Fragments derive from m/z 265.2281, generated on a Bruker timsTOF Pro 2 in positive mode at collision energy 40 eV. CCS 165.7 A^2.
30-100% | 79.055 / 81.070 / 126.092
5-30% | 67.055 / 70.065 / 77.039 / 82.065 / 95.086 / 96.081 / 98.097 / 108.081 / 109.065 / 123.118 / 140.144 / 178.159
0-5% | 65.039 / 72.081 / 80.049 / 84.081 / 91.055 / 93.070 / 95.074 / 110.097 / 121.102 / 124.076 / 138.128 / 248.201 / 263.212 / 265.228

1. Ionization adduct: [M+H]+
2. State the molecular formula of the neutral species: C16H28N2O
3. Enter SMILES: NC1CCC(C(=O)N2CCCCC2C2CCC2)CC1
